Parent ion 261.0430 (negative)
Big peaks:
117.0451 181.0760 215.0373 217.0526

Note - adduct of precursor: [M-H]-. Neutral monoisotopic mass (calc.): 262.0509. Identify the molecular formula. C13H11ClN2O2. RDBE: 9. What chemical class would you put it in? Pyridinecarboxylic acids and derivatives. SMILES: Cc1c(Cl)cccc1Nc1ncccc1C(=O)O. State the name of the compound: Clonixin. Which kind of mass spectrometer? Orbitrap ID-X. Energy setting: NCE 60%.
